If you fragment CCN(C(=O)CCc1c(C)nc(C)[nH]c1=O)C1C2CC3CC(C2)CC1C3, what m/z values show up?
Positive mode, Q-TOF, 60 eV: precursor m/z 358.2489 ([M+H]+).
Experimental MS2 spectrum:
179.082 = 0.26 <C9H11N2O2+>
151.088 = 1.00 <C8H11N2O+>
137.072 = 0.21 <C7H9N2O+>
135.118 = 0.16 <C10H15+>
110.061 = 0.22 <C6H8NO+>
107.086 = 0.04 <C8H11+>
96.046 = 0.22 <C5H6NO+>
93.071 = 0.06 <C7H9+>
CCS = 194.8
